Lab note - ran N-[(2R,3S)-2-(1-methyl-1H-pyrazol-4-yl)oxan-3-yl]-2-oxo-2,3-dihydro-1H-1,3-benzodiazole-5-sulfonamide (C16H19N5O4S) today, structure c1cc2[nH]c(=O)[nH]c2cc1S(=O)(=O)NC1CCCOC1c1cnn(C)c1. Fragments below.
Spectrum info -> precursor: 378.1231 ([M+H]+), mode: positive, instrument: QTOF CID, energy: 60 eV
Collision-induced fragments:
MZ = 70.065,83.060,95.061,98.061,105.045,109.076,121.040,133.040,136.088,137.072,149.035,181.008
Abundance = 8,9,41,10,65,11,10,100,12,9,25,9
ann = C4H8N+,C4H7N2+,C5H7N2+,C5H8NO+,C6H5N2+,C6H9N2+,C6H5N2O+,C7H5N2O+,C7H10N3+,C7H9N2O+,-,C7H5N2O2S+
